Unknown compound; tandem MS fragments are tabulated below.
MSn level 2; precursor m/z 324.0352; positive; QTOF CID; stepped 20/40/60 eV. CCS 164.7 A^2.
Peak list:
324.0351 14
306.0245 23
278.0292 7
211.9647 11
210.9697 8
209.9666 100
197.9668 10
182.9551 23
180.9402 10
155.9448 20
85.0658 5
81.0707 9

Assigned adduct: [M+H]+. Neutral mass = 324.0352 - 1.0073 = 323.0279 Da.
The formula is C13H14BrN3O2 (+3.0 ppm, RDBE 8).
Proposed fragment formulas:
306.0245 C13H13BrN3O+, loss of water (H2O)
278.0292 C12H13BrN3+, loss of formic acid (or H2O + CO) (CH2O2)
209.9666 C7H5BrN3+, loss of C6H10O2
197.9668 C6H5BrN3+, loss of C7H10O2
182.9551 C6H4BrN2+, loss of C7H11NO2
180.9402 C6H2BrN2+, loss of C7H13NO2
155.9448 C5H3BrN+, loss of C8H12N2O2
85.0658 C5H9O+, loss of C8H6BrN3O
81.0707 C6H9+, loss of C7H6BrN3O2
Observed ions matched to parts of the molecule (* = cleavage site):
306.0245 *C(=O)CC(CNc1ncc(Br)cc1C#N)C1CC1
278.0292 *CC(CNc1ncc(Br)cc1C#N)C1CC1
209.9666 *CNc1ncc(Br)cc1C#N
197.9668 *Nc1ncc(Br)cc1C#N
Verdict: n1cc(Br)cc(C#N)c1NCC(CC(=O)O)C1CC1 (formula C13H14BrN3O2).
